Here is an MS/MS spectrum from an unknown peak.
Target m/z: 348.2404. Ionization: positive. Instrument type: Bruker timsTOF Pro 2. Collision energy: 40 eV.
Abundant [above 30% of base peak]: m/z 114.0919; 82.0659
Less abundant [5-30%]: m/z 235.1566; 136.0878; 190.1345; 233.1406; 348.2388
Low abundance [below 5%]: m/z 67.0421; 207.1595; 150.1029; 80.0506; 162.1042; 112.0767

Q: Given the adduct [M+H]+, what is the neutral mass? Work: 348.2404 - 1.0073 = 347.2331 Da.
Accurate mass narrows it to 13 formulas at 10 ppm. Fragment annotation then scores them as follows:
C15H30FN5O3 -0.4 ppm, 99%
C16H34N3O3P -1.9 ppm, 95%
C18H29N5O2 +2.9 ppm, 100%
C13H30ClN9 +5.3 ppm, 94%
Rather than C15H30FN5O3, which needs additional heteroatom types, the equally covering C18H29N5O2 is selected (+2.9 ppm, RDBE 7).
MS2 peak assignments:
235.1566 C12H19N4O+, loss of C6H11NO
233.1406 C12H17N4O+, loss of C6H13NO
190.1345 C11H16N3+, loss of C7H14N2O2
136.0878 C7H10N3+, loss of C11H20N2O2
114.0919 C6H12NO+, loss of C12H18N4O
82.0659 C5H8N+, loss of C13H22N4O2
Here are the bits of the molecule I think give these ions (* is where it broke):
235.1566 *C(=O)NC1CCN(c2cc(C)nc(C)n2)CC1
233.1406 *C(=O)NC1CCN(c2cc(C)nc(C)n2)CC1
190.1345 *C1CCN(c2cc(C)nc(C)n2)CC1
114.0919 *C1CC(OC)CN1C
Note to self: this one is COC1CC(C(=O)NC2CCN(c3cc(C)nc(C)n3)CC2)N(C)C1, C18H29N5O2.
